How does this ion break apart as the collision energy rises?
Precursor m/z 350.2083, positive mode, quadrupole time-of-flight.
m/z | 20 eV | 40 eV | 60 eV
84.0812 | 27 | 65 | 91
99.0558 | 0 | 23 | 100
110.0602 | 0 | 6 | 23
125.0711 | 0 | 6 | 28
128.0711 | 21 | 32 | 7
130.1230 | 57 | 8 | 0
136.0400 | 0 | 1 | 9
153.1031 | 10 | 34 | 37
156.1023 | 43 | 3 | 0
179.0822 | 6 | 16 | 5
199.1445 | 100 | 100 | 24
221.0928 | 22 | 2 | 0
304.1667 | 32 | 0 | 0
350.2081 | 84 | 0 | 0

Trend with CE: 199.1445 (C10H19N2O2+) dominant early, 99.0558 (C4H7N2O+) dominant late.
ADDUCT	[M+H]+
FRAGMENTS	304.1667 C16H22N3O3+, 221.0928 C11H13N2O3+, 199.1445 C10H19N2O2+, 179.0822 C9H11N2O2+, 156.1023 C8H14NO2+, 153.1031 C8H13N2O+, 130.1230 C7H16NO+, 128.0711 C6H10NO2+
FORMULA	C18H27N3O4
SMILES	CCOC1CCN(C(=O)NCCOc2cccc(NC(C)=O)c2)CC1
